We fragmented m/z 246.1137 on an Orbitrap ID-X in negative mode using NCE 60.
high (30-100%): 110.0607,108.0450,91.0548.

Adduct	[M-H]-
Neutral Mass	247.1208
Formula	C14H17NO3
Fragments	110.0607 C6H8NO-, 108.0450 C6H6NO-, 91.0548 C7H7-
Groups	carboxylic acid; amide; benzene ring; piperidine
Smiles	Cc1ccc(C(=O)N2CCCCC2C(=O)O)cc1
Name	1-(4-METHYLBENZOYL)PIPERIDINE-2-CARBOXYLIC ACID
